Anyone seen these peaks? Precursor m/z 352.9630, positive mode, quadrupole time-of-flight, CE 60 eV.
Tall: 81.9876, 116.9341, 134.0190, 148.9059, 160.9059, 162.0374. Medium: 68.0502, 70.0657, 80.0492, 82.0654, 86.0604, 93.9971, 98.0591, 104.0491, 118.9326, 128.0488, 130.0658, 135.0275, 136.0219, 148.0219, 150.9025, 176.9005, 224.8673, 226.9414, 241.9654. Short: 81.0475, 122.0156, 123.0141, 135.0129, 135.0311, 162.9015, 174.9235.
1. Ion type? [M+H]+
2. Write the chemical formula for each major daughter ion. 224.8673 C4H2BrO2S2+, 160.9059 C4H2BrS+, 98.0591 C5H8NO+, 86.0604 C4H8NO+, 82.0654 C5H8N+, 81.9876 C4H2S+, 70.0657 C4H8N+, 68.0502 C4H6N+
3. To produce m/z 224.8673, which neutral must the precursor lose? C6H12N2O
4. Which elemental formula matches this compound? C10H13BrN2O3S2
5. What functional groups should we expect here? amide; sulfonamide; pyrrolidine; thiophene; aryl bromide
6. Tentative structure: C1CN(S(=O)(=O)c2ccc(Br)s2)CC1C(=O)NC
